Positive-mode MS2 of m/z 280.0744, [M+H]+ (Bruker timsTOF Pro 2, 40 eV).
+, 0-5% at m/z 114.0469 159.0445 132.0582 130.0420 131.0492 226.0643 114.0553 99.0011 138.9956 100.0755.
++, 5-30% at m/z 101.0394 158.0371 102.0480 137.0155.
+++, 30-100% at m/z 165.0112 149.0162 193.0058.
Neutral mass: 279.0662. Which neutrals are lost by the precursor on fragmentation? C4H9NO (morpholine) to 193.0058. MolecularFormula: C14H14ClNO3. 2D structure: C1Oc2ccc(Cl)cc2C=C1C(=O)N1CCOCC1.
